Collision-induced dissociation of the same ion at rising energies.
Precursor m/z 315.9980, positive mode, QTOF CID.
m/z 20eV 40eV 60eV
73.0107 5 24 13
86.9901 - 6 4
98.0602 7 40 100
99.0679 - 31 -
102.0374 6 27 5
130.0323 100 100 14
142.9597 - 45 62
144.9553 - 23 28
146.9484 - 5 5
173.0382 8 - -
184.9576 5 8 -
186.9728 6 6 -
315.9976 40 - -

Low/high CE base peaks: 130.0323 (C5H8NOS+) / 98.0602 (C5H8NO+).
1. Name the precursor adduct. [M+H]+
2. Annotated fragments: 130.0323 C5H8NOS+, 102.0374 C4H8NS+, 99.0679 C5H9NO+, 98.0602 C5H8NO+, 73.0107 C3H5S+
3. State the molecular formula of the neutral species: C11H10ClN3O2S2
4. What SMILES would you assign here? C1(=O)C(Sc2nnc(-c3ccc(Cl)s3)o2)CCN1C
